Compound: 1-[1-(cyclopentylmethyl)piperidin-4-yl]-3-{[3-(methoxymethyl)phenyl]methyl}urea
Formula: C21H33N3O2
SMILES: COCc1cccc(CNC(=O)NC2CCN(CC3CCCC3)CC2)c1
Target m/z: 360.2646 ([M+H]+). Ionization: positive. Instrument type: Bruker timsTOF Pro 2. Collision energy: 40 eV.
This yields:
peak_mz   Intensity Ion
83.0860   8         C6H11+
84.0812   17        C5H10N+
98.0968   39        C6H12N+
105.0703  8         C8H9+
112.1125  7         C7H14N+
127.0871  12        C6H11N2O+
164.1439  12        C11H18N+
166.1598  100       C11H20N+
183.1861  9         C11H23N2+
209.1653  48        C12H21N2O+
261.1600  7         C15H21N2O2+
360.2651  5         C21H34N3O2+
